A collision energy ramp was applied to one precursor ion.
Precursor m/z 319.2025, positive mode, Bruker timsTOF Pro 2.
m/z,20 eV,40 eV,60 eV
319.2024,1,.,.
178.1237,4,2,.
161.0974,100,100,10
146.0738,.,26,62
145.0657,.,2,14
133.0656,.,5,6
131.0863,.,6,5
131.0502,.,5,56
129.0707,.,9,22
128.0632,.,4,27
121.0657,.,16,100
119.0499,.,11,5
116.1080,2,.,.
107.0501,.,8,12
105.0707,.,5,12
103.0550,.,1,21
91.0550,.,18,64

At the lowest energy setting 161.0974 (C11H13O+) is the base peak; at the highest, 121.0657 (C8H9O+) is.
adduct	[M+H]+
fragments	161.0974 C11H13O+, 146.0738 C10H10O+, 145.0657 C10H9O+, 131.0502 C9H7O+, 129.0707 C10H9+, 128.0632 C10H8+, 121.0657 C8H9O+, 119.0499 C8H7O+
formula	C18H26N2O3
smiles	COc1ccc(C(NC(=O)NCC2CCCOC2)C2CC2)cc1
